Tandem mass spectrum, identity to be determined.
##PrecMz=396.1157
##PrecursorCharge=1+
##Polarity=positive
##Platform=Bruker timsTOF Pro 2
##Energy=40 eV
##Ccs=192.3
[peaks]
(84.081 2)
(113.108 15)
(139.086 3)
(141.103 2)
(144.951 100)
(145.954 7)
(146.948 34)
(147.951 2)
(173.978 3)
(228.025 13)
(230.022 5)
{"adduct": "[M+H]+", "formula": "C18H22ClN3O3S", "smiles": "O=C(c1ccc(Cl)s1)N1CCC(C(=O)N2CCN(C3CC3)C(=O)C2)CC1"}
